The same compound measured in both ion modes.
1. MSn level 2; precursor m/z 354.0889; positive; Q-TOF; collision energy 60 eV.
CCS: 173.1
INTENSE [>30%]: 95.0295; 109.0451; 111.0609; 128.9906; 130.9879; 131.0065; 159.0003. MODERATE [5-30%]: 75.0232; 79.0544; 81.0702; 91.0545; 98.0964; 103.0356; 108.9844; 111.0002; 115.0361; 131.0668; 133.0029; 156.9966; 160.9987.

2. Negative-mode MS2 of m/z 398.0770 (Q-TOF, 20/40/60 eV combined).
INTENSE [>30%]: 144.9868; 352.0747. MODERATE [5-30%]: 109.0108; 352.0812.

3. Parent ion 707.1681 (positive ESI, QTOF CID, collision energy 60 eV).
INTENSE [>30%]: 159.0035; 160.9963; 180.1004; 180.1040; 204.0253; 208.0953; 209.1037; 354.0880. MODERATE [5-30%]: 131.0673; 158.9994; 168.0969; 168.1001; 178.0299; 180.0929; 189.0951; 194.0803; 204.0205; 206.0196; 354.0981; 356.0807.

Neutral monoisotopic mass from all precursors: 353.0816 from 354.0889 as [M+H]+, 353.0788 from 398.0770 as [M+HCOO]-, 353.0804 from 707.1681 as [2M+H]+.
{"formula": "C15H16ClF4NO2", "fragments": "from the [M+HCOO]- precursor, 352.0747 C15H15ClF4NO2-, 144.9868 C6H3ClFO-", "smiles": "O=C(COc1ccc(F)cc1Cl)NC1CCCCC1C(F)(F)F"}
